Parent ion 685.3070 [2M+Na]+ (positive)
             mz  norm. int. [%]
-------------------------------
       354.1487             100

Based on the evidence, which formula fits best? C19H22FNO3
What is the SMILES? Cc1ccc(CC(CO)CNC(=O)COc2ccc(F)cc2)cc1
Exam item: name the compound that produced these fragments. 2-(4-fluorophenoxy)-N-{3-hydroxy-2-[(4-methylphenyl)methyl]propyl}acetamide
Instrument: Bruker timsTOF Pro 2
Collision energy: 60 eV
Collision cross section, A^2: 269.2
